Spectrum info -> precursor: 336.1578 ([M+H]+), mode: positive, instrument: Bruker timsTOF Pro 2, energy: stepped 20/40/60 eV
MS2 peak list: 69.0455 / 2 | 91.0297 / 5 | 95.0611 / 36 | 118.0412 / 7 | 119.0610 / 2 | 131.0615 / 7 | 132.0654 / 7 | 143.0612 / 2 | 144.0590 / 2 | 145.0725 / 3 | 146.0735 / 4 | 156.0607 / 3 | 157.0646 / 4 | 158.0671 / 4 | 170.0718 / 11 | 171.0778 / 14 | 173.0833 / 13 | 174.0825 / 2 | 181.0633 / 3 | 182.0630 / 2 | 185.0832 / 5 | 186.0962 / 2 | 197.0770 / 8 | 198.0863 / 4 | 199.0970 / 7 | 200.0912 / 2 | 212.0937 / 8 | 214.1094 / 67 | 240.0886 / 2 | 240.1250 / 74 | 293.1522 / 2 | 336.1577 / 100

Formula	C17H17N7O
Precursor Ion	C17H18N7O+
Fragments	240.1250 C13H14N5+; 214.1094 C11H12N5+; 95.0611 C5H7N2+
Smiles	C(C)(c1nc(-c2ccc(-n3nc(C)cc3C)nc2)no1)n1ccnc1
